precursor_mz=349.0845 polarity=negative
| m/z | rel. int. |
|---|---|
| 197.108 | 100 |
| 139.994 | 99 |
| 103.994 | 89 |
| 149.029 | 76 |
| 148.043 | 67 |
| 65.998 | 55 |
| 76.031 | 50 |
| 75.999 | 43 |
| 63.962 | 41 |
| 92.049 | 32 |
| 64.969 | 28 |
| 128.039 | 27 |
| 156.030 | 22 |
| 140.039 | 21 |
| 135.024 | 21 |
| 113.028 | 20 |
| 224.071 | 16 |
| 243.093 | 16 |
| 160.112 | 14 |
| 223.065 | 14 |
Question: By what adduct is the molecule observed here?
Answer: [M-H]-
Question: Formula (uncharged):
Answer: C14H17F3N2O3S
Question: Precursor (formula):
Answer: C14H16F3N2O3S-
Question: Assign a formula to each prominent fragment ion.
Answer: 148.043 C5H10NO2S-, 139.994 C6H4O2S-, 103.994 C3F2NO-, 76.031 C6H4-, 75.999 C2F2N-
Question: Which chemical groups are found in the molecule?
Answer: amide, sulfonamide, benzene ring, trifluoromethyl
Question: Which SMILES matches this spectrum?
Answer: O=C(NCC(F)(F)F)c1ccc(S(=O)(=O)NC2CCCC2)cc1
Question: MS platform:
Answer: Bruker timsTOF Pro 2
Question: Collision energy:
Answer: 60 eV
Question: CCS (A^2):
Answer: 183.1
